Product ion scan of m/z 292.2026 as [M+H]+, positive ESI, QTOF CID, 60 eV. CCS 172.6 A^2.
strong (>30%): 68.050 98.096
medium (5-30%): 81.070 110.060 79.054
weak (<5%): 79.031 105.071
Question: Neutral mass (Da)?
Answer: 291.1947
Question: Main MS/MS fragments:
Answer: 110.060 C6H8NO+, 98.096 C6H12N+, 81.070 C6H9+, 79.054 C6H7+, 68.050 C4H6N+
Question: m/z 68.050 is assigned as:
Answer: C4H6N+
Question: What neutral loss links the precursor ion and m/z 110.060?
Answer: C10H18N2O
Question: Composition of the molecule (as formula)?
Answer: C16H25N3O2
Question: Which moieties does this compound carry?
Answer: amide; secondary amine
Question: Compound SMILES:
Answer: C=CCNC(=O)C1(NCc2c(C)noc2C)CCCCC1
